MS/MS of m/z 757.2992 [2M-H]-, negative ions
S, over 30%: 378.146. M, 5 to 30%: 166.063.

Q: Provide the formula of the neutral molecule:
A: C21H21N3O4
Q: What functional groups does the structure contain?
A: carboxylic acid, amide, benzene ring
Q: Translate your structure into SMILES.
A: CCn1nc(C(=O)NCC(Cc2ccc3ccccc3c2)C(=O)O)ccc1=O
Q: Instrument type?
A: Bruker timsTOF Pro 2
Q: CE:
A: 40 eV
Q: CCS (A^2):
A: 265.3
